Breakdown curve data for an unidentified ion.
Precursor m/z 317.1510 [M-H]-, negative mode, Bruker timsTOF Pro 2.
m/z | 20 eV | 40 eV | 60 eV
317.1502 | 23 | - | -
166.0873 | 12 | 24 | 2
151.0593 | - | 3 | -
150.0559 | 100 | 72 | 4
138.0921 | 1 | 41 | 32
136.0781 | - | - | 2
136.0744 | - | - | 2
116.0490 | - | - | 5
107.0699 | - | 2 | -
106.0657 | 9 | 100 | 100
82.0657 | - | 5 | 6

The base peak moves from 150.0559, C8H8NO2-, at the lowest energy to 106.0657, C7H8N-, at the highest.
For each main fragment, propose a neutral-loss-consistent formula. 166.0873 C9H12NO2-, 150.0559 C8H8NO2-, 138.0921 C8H12NO-, 106.0657 C7H8N-
Which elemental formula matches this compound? C17H22N2O4
What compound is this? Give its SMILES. Cc1ccc(C(=O)O)cc1NC(=O)CCC(=O)NC1CCCC1
